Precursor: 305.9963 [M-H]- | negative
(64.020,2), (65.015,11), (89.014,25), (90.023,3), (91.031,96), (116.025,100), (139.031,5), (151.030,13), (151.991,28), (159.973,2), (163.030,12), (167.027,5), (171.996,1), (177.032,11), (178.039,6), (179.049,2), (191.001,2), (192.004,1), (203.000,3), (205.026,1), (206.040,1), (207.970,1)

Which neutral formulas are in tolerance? C11H9F3NO2PS (-2.6 ppm), C12H7Cl2N5O (+2.6 ppm), C12H9ClF3NOS (-3.2 ppm); 67 CHNOPSFCl formulas within 10 ppm. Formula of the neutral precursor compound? C12H7Cl2N5O. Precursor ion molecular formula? C12H6Cl2N5O-. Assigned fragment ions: 151.991 C7H3ClNO-. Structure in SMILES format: O=C(Nc1cccc(Cl)c1Cl)c1ccc2nnnn2c1. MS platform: Bruker timsTOF Pro 2. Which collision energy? 60 eV. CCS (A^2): 161.5.
